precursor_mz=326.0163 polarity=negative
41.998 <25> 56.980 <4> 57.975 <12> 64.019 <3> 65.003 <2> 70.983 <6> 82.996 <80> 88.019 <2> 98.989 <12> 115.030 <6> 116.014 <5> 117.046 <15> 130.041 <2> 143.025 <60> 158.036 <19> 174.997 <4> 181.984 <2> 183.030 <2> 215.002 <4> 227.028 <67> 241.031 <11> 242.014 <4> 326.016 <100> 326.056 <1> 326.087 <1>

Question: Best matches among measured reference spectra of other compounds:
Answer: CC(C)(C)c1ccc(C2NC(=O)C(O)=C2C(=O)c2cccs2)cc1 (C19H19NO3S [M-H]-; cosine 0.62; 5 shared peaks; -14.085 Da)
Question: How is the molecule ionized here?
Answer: [M-H]-
Question: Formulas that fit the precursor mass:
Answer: C10H14FNO6S2 (-3.3 ppm), C14H9N5OS2 (-3.9 ppm), C13H8ClF6N (-4.2 ppm); 44 CHNOPSFCl formulas within 5 ppm
Question: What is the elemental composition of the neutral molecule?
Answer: C14H9N5OS2
Question: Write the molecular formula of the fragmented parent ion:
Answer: C14H8N5OS2-
Question: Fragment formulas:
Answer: 116.014 C7H2NO-; 82.996 C4H3S-; 41.998 CNO-
Question: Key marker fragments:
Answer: 41.998 = cyanate
Question: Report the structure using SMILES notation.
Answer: O=C(Nc1ccc(-c2nn3cnnc3s2)cc1)c1cccs1
Question: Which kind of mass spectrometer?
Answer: Orbitrap ID-X, MSn scans merged into one pseudo-MS2
Question: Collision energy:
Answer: NCE 20/40/45/60 merged
